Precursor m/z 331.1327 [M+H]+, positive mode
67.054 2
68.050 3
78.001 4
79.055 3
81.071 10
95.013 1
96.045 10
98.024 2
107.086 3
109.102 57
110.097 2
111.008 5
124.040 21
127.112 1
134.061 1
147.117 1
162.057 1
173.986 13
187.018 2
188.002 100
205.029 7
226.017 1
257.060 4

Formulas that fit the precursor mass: C14H22N2O5S (+1.5 ppm), C12H16F6N4 (-7.5 ppm), C13H23N4O2PS (-7.6 ppm), C10H18N8O3S (+9.6 ppm); 62 CHNOPSFCl formulas within 10 ppm
Neutral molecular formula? C14H22N2O5S
Elemental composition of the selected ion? C14H23N2O5S+
Translate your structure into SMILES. N(C)S(=O)(=O)c1ccc(C(=O)NC2CC(C)(C)OC2(C)C)o1
Compound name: 5-(methylsulfamoyl)-N-(2,2,5,5-tetramethyloxolan-3-yl)furan-2-carboxamide
Which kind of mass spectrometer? Bruker timsTOF Pro 2
Which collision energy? 40 eV
CCS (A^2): 180.8
